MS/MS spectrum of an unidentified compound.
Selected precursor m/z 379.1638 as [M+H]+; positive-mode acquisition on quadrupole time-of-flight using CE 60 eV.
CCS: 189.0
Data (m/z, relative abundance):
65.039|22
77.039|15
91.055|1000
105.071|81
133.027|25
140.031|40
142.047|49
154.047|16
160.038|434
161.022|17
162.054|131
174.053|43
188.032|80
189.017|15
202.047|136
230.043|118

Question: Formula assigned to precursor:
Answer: C20H22F3N2O2+
Question: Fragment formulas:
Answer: 230.043 C10H7F3NO2+; 202.047 C9H7F3NO+; 188.032 C8H5F3NO+; 174.053 C8H7F3N+; 162.054 C7H7F3N+; 160.038 C7H5F3N+; 140.031 C7H4F2N+
Question: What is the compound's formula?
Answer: C20H21F3N2O2
Question: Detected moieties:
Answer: amide, benzene ring, trifluoromethyl
Question: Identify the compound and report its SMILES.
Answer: CC(=O)Nc1cc(C(=O)NCC(C)(C)c2ccccc2)cc(C(F)(F)F)c1
Question: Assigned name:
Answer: 3-acetamido-N-(2-methyl-2-phenylpropyl)-5-(trifluoromethyl)benzamide
